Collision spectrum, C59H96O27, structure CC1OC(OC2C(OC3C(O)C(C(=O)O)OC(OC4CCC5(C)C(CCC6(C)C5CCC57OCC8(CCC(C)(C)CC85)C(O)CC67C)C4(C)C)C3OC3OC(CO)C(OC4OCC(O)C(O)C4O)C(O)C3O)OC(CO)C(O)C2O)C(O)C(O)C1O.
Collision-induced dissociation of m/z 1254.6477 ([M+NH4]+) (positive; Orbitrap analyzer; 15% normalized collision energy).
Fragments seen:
339.0925 <100>
309.1185 <79> [C12H21O9+]
321.0821 <57> [C12H17O10+]
441.3730 <57> [C30H49O2+]
279.1077 <41> [C11H19O8+]
423.3628 <34> [C30H47O+]
163.0600 <34> [C6H11O5+]
273.0973 <26> [C12H17O7+]
323.0975 <24> [C12H19O10+]
295.1024 <21> [C11H19O9+]
485.1504 <21>
305.0871 <20> [C12H17O9+]
